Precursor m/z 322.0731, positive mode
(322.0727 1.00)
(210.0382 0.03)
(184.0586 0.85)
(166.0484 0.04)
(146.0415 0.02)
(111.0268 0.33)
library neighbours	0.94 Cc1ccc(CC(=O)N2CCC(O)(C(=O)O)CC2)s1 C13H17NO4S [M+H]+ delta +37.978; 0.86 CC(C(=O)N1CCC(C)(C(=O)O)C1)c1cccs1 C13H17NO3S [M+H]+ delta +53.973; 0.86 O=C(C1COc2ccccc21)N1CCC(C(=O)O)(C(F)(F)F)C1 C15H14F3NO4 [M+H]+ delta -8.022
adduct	[M+H]+
candidate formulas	C7H14ClF2N5O5 (+2.1 ppm), C13H14F3NO3S (+3.7 ppm), C13H9F2N5O3 (-4.7 ppm), C10H13ClFN5O4 (+5.6 ppm), C8H13ClFN9S (-9.0 ppm); 70 CHNOPSFCl formulas within 10 ppm
formula	C13H14F3NO3S
fragments	166.0484 C6H7F3NO+, 111.0268 C6H7S+
name	1-[2-(5-methylthiophen-2-yl)acetyl]-3-(trifluoromethyl)pyrrolidine-3-carboxylic acid
smiles	N1(C(=O)Cc2ccc(C)s2)CCC(C(=O)O)(C(F)(F)F)C1
instrument	Bruker timsTOF Pro 2
collision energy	20 eV
ccs	164.9
